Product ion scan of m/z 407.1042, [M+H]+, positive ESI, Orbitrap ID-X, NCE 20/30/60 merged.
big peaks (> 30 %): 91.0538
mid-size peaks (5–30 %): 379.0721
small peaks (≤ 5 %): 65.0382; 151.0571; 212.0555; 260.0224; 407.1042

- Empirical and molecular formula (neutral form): C20H17F3N2O2S
- Write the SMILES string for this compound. CC[S+]([O-])c1nc(-c2cccc(OCc3ccccc3)c2)cc(C(F)(F)F)n1
- State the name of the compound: BETP
